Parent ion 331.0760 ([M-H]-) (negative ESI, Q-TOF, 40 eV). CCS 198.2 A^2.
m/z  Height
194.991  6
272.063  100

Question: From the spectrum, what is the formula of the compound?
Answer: C16H16N2O4S
Question: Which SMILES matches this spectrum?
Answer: c1ccc(CNC(=O)C2CCOC2)cc1-c1nc(C(=O)O)cs1
Question: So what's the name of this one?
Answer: 2-(3-{[(oxolan-3-yl)formamido]methyl}phenyl)-1,3-thiazole-4-carboxylic acid
